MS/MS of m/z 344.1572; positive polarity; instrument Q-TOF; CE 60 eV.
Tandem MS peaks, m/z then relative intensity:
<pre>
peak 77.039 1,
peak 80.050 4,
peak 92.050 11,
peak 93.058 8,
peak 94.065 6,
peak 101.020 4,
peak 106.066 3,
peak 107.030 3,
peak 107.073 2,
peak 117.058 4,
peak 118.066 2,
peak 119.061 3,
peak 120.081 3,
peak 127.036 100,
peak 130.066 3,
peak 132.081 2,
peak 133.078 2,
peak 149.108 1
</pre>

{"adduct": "[M+H]+", "formula": "C19H19F2N3O", "fragments": "127.036 C7H5F2+; 94.065 C6H8N+; 93.058 C6H7N+; 92.050 C6H6N+; 80.050 C5H6N+", "rdbe": "11", "smiles": "O=C1CC(NCc2cccc(F)c2F)C(c2cccnc2)N1C1CC1"}
